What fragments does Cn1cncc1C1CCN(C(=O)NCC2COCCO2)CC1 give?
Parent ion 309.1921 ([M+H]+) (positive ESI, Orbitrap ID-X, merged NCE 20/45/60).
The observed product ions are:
over 30%: m/z 95.060 164.082 166.134 192.113 309.192
5 to 30%: m/z 108.081 121.076 149.107
